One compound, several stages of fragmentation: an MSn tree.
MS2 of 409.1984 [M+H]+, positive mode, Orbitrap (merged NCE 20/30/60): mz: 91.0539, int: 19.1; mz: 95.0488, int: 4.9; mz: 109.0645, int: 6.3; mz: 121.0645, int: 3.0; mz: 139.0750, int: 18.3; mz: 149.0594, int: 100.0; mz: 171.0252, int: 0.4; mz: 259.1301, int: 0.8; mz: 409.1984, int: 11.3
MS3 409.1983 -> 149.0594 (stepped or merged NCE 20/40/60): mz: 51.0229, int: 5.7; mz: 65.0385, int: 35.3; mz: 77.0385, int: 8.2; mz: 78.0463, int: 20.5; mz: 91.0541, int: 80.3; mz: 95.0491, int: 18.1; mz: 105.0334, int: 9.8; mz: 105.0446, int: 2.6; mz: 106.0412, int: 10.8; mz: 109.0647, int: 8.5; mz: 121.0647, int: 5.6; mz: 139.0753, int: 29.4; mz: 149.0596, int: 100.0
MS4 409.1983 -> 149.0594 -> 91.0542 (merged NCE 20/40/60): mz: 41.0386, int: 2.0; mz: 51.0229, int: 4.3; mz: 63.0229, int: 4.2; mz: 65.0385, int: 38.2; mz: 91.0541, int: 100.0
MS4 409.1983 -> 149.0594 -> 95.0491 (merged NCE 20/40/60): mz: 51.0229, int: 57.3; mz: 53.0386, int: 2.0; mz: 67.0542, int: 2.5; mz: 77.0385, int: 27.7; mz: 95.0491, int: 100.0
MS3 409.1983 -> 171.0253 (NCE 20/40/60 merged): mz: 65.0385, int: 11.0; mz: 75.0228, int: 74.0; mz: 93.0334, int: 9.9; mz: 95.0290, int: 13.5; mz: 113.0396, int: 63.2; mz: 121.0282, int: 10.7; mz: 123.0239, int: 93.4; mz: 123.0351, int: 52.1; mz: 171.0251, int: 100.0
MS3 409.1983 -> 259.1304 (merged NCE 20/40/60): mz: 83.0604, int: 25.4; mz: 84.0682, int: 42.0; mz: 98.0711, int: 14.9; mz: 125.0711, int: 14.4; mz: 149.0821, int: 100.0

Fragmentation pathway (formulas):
C21H25N6O3+ -(C12H16N6O)-> C9H9O2+ -(C2H2O2)-> C7H7+
C21H25N6O3+ -(C12H16N6O)-> C9H9O2+ -(C3H2O)-> C6H7O+
C21H25N6O3+ -(C9H10O2)-> C12H15N6O+
Formula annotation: C21H24N6O3
Which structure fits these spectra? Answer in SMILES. COc1cc(C(=O)N2CCN(C(=O)c3nc4nc(C)cc(C)n4n3)CC2)ccc1C
Common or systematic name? 1-{5,7-dimethyl-[1,2,4]triazolo[1,5-a]pyrimidine-2-carbonyl}-4-(3-methoxy-4-methylbenzoyl)piperazine
